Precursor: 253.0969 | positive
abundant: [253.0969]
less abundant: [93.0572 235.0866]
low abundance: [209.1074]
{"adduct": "[M+H]+", "candidate_formulas": "C15H12N2O2 (-1.0 ppm), C7H16N4O4S (+1.6 ppm), C8H12N8S (-3.7 ppm), C9H18Cl2N4 (-4.9 ppm); 11 CHNOPSFCl formulas within 5 ppm", "formula": "C15H12N2O2", "smiles": "O=C(O)c1cc2ccccc2n1Cc1ccncc1", "instrument": "Orbitrap ID-X", "collision_energy": "NCE 20"}
